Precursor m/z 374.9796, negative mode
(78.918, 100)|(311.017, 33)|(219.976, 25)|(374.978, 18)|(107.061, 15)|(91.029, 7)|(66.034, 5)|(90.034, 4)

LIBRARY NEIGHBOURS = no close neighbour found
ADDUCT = [M-H]-
FORMULA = C16H13BrN2O2S
DIAGNOSTIC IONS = 78.918 = bromide
RDBE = 11
SMILES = Cc1cccc(NS(=O)(=O)c2ccc(Br)c3ccccc23)n1
INSTRUMENT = Orbitrap ID-X, MSn scans merged into one pseudo-MS2
COLLISION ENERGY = merged NCE 20/30/40/60
